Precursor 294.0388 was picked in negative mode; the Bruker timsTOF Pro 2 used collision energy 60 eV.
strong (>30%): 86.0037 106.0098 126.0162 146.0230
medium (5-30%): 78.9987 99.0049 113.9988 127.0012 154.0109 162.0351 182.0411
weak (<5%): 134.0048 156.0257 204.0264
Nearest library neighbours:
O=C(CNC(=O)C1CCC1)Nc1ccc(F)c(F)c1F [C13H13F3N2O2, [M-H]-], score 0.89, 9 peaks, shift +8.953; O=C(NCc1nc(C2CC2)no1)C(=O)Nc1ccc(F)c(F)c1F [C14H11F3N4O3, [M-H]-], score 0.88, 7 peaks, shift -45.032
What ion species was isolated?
[M-H]-
Give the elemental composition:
C14H8F3NO3
Give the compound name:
3-[(2,4,5-trifluorophenyl)carbamoyl]benzoic acid
What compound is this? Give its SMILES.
O=C(O)c1cccc(C(=O)Nc2cc(F)c(F)cc2F)c1
